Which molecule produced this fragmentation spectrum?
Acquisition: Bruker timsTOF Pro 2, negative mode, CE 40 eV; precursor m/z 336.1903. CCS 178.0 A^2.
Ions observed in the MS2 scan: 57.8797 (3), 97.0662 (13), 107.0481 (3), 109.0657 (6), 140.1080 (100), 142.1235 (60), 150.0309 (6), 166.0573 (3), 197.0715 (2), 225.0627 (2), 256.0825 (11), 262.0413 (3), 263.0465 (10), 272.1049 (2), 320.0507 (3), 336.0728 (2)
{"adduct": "[M-H]-", "formula": "C15H26F3N3O2", "name": "1-[(2-hydroxycyclohexyl)methyl]-1-methyl-3-[1-(2,2,2-trifluoroethyl)pyrrolidin-3-yl]urea", "smiles": "CN(CC1CCCCC1O)C(=O)NC1CCN(CC(F)(F)F)C1"}
